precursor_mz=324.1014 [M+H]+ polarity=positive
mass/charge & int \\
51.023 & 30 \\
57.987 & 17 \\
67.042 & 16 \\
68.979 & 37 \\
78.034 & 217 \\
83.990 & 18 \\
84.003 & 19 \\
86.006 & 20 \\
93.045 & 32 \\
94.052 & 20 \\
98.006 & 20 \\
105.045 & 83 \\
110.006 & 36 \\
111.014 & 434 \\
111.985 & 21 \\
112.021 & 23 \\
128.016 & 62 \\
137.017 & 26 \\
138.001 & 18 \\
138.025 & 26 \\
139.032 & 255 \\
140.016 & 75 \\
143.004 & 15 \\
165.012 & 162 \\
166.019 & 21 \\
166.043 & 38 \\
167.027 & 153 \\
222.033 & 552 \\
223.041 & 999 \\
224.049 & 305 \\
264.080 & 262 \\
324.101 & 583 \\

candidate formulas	C12H11F2N7O2 (-0.3 ppm), C14H17N3O4S (+0.5 ppm), C9H15ClF5N5 (+1.6 ppm), C13H19ClFNO5 (+1.7 ppm), C14H15ClFN5O (-2.5 ppm); 35 CHNOPSFCl formulas within 5 ppm
formula	C14H17N3O4S
groups	ester, methoxy, thioether, pyridine, pyrimidine
smiles	CCC(Sc1ccnc2c1c(=O)n(C)c(=O)n2C)C(=O)OC
instrument	Orbitrap ID-X, MSn scans merged into one pseudo-MS2
collision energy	NCE 20/40/45/60 merged
